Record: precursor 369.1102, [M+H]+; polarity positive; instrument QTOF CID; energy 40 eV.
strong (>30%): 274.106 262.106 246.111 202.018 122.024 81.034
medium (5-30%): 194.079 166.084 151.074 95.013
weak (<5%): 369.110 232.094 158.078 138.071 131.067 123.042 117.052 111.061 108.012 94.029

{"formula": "C14H19F3N2O4S", "smiles": "CS(=O)(=O)NCc1ccc(C(=O)N2CCC(CC(F)(F)F)CC2)o1", "name": "N-({5-[4-(2,2,2-trifluoroethyl)piperidine-1-carbonyl]furan-2-yl}methyl)methanesulfonamide"}
